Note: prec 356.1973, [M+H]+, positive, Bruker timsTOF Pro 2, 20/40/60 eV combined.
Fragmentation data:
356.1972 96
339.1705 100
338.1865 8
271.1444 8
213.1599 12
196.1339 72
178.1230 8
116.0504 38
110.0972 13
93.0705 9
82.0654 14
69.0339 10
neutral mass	355.1896
precursor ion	C20H26N3O3+
fragments	339.1705 C20H23N2O3+; 196.1339 C11H18NO2+; 116.0504 C8H6N+; 110.0972 C7H12N+; 82.0654 C5H8N+
neutral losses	H3N (ammonia) to 339.1705
formula	C20H25N3O3
smiles	N#Cc1cccc(CC(=O)N2CCC(CC3OCCC3C(N)=O)CC2)c1
